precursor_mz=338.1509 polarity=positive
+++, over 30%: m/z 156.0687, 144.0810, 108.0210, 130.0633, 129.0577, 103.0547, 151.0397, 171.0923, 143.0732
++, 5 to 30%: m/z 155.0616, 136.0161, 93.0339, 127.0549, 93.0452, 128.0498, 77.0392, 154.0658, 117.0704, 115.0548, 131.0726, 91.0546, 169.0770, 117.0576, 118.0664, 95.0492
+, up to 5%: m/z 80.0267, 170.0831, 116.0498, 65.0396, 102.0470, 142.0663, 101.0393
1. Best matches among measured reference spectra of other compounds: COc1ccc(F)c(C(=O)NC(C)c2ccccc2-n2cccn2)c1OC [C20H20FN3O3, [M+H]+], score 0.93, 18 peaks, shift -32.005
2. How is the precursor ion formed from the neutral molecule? [M+H]+
3. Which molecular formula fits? C19H19N3O3
4. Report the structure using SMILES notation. COc1ccc(O)cc1C(=O)NC(C)c1ccccc1-n1cccn1
5. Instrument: Bruker timsTOF Pro 2
6. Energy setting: 60 eV
7. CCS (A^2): 180.4
